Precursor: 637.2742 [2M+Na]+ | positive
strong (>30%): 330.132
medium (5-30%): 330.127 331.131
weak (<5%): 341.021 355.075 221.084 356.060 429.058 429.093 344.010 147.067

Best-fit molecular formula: C16H21NO5. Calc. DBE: 7. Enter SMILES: COc1cc(C(=O)O)ccc1CCNC(=O)C1(C)CCCO1. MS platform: Bruker timsTOF Pro 2. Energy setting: 40 eV. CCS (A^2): 237.1.
